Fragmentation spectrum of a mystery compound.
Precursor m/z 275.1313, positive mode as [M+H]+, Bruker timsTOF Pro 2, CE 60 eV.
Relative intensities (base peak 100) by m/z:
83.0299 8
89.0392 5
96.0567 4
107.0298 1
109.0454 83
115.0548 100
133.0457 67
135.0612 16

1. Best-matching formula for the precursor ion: C14H16FN4O+
2. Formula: C14H15FN4O
3. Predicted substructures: amide, benzene ring, aryl fluoride
4. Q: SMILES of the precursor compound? CC(NC(=O)C1(c2ccccc2F)CC1)c1nc[nH]n1
